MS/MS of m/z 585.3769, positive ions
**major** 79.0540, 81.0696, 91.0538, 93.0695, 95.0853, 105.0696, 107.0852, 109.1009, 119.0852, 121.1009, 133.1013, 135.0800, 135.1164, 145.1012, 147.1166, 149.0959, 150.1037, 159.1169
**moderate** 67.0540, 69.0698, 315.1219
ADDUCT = [M+H-2H2O]+
CANDIDATE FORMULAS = C23H54ClFN10O6 (+1.2 ppm), C35H56O9 (-2.7 ppm), C33H59Cl2FN2O3 (+3.3 ppm), C25H56F3N8O2PS (-4.7 ppm); 136 CHNOPSFCl formulas within 5 ppm
FORMULA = C35H56O9
CLASS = Prenol lipids / Triterpenoids
SMILES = C=C(C)C(O)CCC(C)(O)C1(O)CCC2(C)C1C(OC(C)=O)CC1C3(C)CCC(OC(=O)CC(=O)O)C(C)(C)C3CCC12C
REPORTED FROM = Betula pendula
INSTRUMENT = Orbitrap ID-X
COLLISION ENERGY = NCE 60%
